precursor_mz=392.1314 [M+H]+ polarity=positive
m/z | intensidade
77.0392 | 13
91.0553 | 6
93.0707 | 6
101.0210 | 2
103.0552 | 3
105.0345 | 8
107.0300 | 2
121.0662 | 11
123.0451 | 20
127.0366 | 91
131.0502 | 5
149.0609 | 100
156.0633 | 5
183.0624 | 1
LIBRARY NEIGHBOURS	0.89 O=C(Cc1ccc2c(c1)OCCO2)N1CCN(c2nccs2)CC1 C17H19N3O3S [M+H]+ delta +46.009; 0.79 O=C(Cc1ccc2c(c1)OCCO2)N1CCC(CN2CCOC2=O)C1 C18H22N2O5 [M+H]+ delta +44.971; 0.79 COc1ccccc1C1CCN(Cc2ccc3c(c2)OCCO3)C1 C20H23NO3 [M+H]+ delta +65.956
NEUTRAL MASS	391.1231
FORMULA	C20H19F2NO5
FRAGMENTS	156.0633 C8H8F2N+; 127.0366 C7H5F2+
SMILES	O=C(O)CCN(Cc1cccc(F)c1F)C(=O)Cc1ccc2c(c1)OCCO2
INSTRUMENT	Bruker timsTOF Pro 2
COLLISION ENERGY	60 eV
CCS	189.0
